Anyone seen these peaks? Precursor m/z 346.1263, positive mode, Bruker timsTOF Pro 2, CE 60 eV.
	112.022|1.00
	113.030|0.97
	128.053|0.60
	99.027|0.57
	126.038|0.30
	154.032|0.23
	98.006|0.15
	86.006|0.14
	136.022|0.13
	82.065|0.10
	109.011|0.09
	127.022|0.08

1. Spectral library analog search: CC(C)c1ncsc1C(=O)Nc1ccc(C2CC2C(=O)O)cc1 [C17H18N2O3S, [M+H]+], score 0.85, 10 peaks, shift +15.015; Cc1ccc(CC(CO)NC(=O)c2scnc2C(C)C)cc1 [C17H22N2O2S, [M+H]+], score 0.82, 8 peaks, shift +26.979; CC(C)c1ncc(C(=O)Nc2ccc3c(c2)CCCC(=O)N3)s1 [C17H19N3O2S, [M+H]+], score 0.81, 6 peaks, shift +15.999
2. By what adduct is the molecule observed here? [M+H]+
3. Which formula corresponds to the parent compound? C14H23N3O3S2
4. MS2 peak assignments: 154.032 C7H8NOS+; 136.022 C7H6NS+; 128.053 C6H10NS+; 126.038 C6H8NS+; 113.030 C5H7NS+; 112.022 C5H6NS+; 86.006 C3H4NS+; 82.065 C5H8N+
5. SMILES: CC(C)c1ncsc1C(=O)NC1CCCC1CNS(C)(=O)=O
6. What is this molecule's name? N-[2-(methanesulfonamidomethyl)cyclopentyl]-4-(propan-2-yl)-1,3-thiazole-5-carboxamide
